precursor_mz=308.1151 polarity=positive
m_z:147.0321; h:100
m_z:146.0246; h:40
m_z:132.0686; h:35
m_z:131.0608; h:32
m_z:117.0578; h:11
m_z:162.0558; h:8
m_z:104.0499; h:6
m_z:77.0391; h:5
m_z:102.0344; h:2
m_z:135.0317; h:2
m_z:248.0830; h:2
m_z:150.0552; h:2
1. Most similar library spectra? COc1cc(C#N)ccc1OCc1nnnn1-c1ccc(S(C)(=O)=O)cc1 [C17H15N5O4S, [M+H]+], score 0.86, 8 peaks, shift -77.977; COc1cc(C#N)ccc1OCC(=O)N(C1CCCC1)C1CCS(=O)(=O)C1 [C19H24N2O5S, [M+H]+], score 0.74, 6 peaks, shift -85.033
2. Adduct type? [M+H]+
3. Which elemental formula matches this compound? C16H13N5O2
4. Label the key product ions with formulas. 162.0558 C9H8NO2+; 146.0246 C8H4NO2+; 117.0578 C8H7N+; 104.0499 C7H6N+; 77.0391 C6H5+
5. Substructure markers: 77.0391 = phenyl
6. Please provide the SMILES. c1ccc(-n2nnnc2COc2ccc(C#N)cc2OC)cc1
7. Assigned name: 3-methoxy-4-[(1-phenyl-1H-1,2,3,4-tetrazol-5-yl)methoxy]benzonitrile
8. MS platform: Bruker timsTOF Pro 2
9. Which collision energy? 40 eV
10. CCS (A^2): 173.7
